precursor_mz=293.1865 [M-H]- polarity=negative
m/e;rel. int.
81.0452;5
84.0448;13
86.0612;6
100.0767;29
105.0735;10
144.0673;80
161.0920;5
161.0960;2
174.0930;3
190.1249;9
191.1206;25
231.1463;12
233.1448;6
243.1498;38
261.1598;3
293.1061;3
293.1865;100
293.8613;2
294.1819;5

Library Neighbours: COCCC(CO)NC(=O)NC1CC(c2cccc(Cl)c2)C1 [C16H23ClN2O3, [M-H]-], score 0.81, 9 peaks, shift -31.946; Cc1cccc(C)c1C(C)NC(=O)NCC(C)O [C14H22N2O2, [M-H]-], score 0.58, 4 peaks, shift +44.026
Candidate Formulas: C16H26N2O3 (-1.9 ppm), C16H29ClF2 (+4.0 ppm), C14H25F3N2O (+6.4 ppm), C12H22N8O (+7.2 ppm), C14H31O4P (-7.5 ppm); 13 CHNOPSFCl formulas within 10 ppm
Formula: C16H26N2O3
Precursor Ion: C16H25N2O3-
Fragments: 243.1498 C15H19N2O-; 191.1206 C11H15N2O-; 190.1249 C12H16NO-; 144.0673 C6H10NO3-; 100.0767 C5H10NO-; 86.0612 C4H8NO-; 84.0448 C4H6NO-; 81.0452 C4H5N2-
Groups: alcohol; methoxy; urea; benzene ring
Smiles: COCCC(CO)NC(=O)NC(C)c1c(C)cccc1C
Instrument: Bruker timsTOF Pro 2
Collision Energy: 20/40/60 eV combined
Ccs: 172.9
